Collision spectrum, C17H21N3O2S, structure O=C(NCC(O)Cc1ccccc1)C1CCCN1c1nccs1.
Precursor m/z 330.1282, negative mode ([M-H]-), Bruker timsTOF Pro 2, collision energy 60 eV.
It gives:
91.0562: 51; 97.9945: 47; 110.0367: 86; 121.0389: 56; 125.0180: 102; 134.0354: 51; 137.0715: 92; 138.0672: 999; 147.0592: 51; 158.0593: 21; 173.0603: 34.
